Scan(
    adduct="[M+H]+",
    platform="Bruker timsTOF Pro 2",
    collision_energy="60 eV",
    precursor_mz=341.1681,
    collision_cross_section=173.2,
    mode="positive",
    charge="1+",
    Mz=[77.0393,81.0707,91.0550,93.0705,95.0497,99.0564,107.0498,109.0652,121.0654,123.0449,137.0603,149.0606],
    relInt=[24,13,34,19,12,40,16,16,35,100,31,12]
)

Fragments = 109.0652 C7H9O+; 99.0564 C4H7N2O+; 81.0707 C6H9+
Formula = C17H22F2N2O3
Smiles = O=C(NCC1CCCCC1(F)F)N1CCOc2cc(O)ccc2C1
